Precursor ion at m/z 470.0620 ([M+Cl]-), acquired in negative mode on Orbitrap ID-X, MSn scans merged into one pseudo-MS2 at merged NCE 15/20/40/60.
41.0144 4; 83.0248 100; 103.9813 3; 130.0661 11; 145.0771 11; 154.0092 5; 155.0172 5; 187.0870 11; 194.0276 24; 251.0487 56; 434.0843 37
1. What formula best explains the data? C19H21N3O5S2
2. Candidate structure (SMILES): C(CNS(=O)(=O)c1ccc(C)cc1)c1nc(CS(=O)(=O)c2ccc(C)cc2)no1
3. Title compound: 4-METHYL-N-(2-{3-[(4-METHYLBENZENESULFONYL)METHYL]-1,2,4-OXADIAZOL-5-YL}ETHYL)BENZENE-1-SULFONAMIDE
